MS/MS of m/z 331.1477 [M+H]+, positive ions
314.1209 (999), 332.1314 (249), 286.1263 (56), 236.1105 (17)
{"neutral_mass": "330.1402", "candidate_formulas": "C18H22N2O2S (+0.7 ppm), C18H19F5 (-0.8 ppm), C16H24FO4P (+2.4 ppm), C13H23ClN6S (+3.3 ppm), C15H20F6O (-4.3 ppm); 30 CHNOPSFCl formulas within 5 ppm", "formula": "C18H22N2O2S", "fragments": "314.1209 C18H20NO2S+, 286.1263 C17H20NOS+", "rdbe": "9", "smiles": "CC(C)(C)C1CCc2c(sc3c2C(=O)NC(c2ccco2)N3)C1", "name": "7-tert-butyl-2-(furan-2-yl)-1,2,5,6,7,8-hexahydro[1]benzothieno[2,3-d]pyrimidin-4-ol", "instrument": "Orbitrap ID-X", "collision_energy": "NCE 30"}
